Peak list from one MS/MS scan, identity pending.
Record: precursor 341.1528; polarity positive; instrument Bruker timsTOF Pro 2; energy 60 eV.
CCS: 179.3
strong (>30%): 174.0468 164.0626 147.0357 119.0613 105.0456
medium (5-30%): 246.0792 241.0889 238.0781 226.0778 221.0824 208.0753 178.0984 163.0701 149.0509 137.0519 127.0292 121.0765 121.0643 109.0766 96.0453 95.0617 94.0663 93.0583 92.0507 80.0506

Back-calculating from [M+H]+, 341.1528 - 1.0073 yields a neutral mass of 340.1455 Da.
A 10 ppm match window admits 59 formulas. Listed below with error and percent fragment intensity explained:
C14H18F2N6O2 -1.2 ppm, 88%
C17H17FN6O +2.2 ppm, 98%
C15H22FN4O2P -2.7 ppm, 90%
C16H22ClFN4O -3.2 ppm, 80%
C20H16N6 +5.5 ppm, 76%
C17H17FN6O was retained as the molecular formula: +2.2 ppm, RDBE 12, best fragment agreement.
Product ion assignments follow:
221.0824 C13H9N4+, loss of C4H9FN2O
174.0468 C9H5FN3+, loss of C8H13N3O
164.0626 C8H7FN3+, loss of C9H11N3O
149.0509 C8H6FN2+, loss of C9H12N4O
147.0357 C8H4FN2+, loss of C9H14N4O
121.0765 C7H9N2+, loss of C10H9FN4O
109.0766 C6H9N2+, loss of C11H9FN4O
Cleavage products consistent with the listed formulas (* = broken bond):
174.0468 *C(*)Nc1ncnc2cccc(F)c12
164.0626 *Nc1ncnc2cccc(F)c12
149.0509 *c1ncnc2cccc(F)c12
147.0357 *c1ncnc2cccc(F)c12
Conclusion: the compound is CN1C(=O)CC(Nc2ncnc3cccc(F)c23)C1c1ccnn1C, formula C17H17FN6O.
Why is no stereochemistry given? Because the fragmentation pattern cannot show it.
